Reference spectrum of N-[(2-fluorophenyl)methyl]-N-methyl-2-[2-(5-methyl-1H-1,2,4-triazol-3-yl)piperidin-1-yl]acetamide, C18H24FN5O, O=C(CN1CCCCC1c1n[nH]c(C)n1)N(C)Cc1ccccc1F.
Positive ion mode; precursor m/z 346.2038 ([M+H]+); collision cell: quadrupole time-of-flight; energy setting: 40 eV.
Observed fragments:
# S [>30%]
179.130
# M [5-30%]
136.088,96.081 [C6H10N+],150.103,263.157 [C15H20FN2O+]
# W [<5%]
148.088,162.103,109.045 [C7H6F+]
